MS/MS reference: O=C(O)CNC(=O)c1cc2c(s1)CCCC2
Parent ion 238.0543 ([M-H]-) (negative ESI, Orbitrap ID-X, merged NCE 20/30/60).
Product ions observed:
Dominant (30-100%) | 137.0424 [C8H9S-] / 238.0535 [C11H12NO3S-]
Intermediate (5-30%) | 82.9955 [C4H3S-] / 109.0112 [C6H5S-] / 133.0111 [C8H5S-] / 135.0268 [C8H7S-]
Minor (0-5%) | 56.9799 / 69.9877 / 100.0035 [C3H2NO3-] / 111.0268 [C6H7S-] / 123.0268 [C7H7S-] / 151.0216 [C8H7OS-] / 167.0530 [C9H11OS-] / 194.0636 [C10H12NOS-]
